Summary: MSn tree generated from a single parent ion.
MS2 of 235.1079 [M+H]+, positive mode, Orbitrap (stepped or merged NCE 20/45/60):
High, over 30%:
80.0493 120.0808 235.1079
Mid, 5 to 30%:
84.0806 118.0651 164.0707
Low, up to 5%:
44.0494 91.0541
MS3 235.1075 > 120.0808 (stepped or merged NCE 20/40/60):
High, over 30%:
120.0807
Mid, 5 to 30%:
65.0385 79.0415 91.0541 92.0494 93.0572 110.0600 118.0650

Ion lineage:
C12H15N2O3+ -(C4H5NO3)-> C8H10N+
formula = C12H14N2O3
smiles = CCN1C(=O)CC(C(=O)O)C1c1cccnc1
